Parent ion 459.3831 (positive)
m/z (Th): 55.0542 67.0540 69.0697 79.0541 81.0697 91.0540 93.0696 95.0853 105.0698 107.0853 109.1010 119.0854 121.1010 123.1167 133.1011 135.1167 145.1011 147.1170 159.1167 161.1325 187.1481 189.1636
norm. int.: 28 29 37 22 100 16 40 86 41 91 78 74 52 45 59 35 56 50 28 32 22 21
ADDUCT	[M+H-H2O]+
FORMULA	C30H52O4
RDBE	5
CLASS	Triterpenoids
NP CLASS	Terpenoids; Triterpenoids
NAME	Protopanaxatriol
SMILES	CC(C)=CCCC(C)(O)C1CCC2(C)C1C(O)CC1C3(C)CCC(O)C(C)(C)C3C(O)CC12C
MAIN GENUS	Panax
INSTRUMENT	Orbitrap ID-X
COLLISION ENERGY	NCE 60%
